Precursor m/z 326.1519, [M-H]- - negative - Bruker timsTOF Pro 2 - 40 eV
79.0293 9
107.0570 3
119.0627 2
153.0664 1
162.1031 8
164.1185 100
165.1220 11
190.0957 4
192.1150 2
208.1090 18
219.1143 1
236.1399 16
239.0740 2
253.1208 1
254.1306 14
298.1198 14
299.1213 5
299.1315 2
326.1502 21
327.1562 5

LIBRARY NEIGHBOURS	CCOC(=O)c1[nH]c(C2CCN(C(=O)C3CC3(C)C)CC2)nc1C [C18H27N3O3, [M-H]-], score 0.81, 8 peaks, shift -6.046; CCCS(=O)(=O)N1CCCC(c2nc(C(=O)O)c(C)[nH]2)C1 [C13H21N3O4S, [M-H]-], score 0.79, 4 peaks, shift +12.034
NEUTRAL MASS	327.1594
CANDIDATE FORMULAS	C11H27ClN5O2P (+0.3 ppm), C15H22FN3O4 (-0.8 ppm), C12H23F2N3O5 (-4.3 ppm), C18H21F4N (-5.6 ppm), C12H26ClN3O5 (+9.4 ppm); 36 CHNOPSFCl formulas within 10 ppm
FORMULA	C15H22FN3O4
FRAGMENTS	298.1198 C13H17FN3O4-, 254.1306 C12H17FN3O2-, 236.1399 C12H18N3O2-, 208.1090 C10H14N3O2-, 164.1185 C9H14N3-, 162.1031 C9H12N3-, 79.0293 C4H3N2-
SMILES	C1CC(c2nc(C)c(C(=O)OCC)[nH]2)CCN1C(=O)OCCF
